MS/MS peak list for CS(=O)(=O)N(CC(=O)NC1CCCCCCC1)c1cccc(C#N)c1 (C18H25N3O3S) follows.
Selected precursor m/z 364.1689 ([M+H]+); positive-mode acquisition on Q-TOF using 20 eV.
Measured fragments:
peak_list = [(69.070, 18, "C5H9+"), (111.117, 46, "C8H15+"), (131.060, 21, "C8H7N2+"), (158.071, 20, "C9H8N3+"), (175.074, 42), (209.038, 85), (210.035, 2), (211.035, 4), (254.060, 100), (256.059, 2), (285.183, 3, "C17H23N3O+"), (364.168, 23, "C18H26N3O3S+")]
CCS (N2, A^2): 191.2
